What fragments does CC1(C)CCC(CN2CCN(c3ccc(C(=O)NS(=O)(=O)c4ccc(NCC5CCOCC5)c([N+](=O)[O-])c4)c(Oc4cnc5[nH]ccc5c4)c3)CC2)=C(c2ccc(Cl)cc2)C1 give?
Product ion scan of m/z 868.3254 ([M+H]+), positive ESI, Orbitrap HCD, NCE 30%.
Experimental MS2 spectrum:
321.1349 [0.85], 295.1557 [0.15], 294.1478 [0.05], 233.1092 [0.53] = C15H18Cl+, 191.0623 [0.08], 177.0467 [1.00], 165.0468 [0.04], 163.0310 [0.40],
151.0310 [0.05], 83.0854 [0.04] = C6H11+, 71.0854 [0.03] = C5H11+, 69.0698 [0.44] = C5H9+
